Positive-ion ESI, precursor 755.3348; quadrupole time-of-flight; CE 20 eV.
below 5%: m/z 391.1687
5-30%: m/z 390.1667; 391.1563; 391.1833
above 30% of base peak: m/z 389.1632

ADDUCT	[2M+Na]+
FORMULA	C17H26N4O3S
